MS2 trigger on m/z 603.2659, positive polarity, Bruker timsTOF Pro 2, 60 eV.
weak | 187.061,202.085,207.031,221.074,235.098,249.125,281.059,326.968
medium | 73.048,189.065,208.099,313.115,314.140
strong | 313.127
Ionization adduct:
[2M+Na]+
Precursor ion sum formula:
C28H36N8NaO6+
Annotate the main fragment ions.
313.127 C14H18N4NaO3+; 235.098 C14H11N4+; 202.085 C12H12NO2+
Which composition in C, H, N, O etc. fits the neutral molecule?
C14H18N4O3
Proposed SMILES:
Cc1ccc(C(=O)N2CCCC(O)(Cn3ccnn3)C2)o1
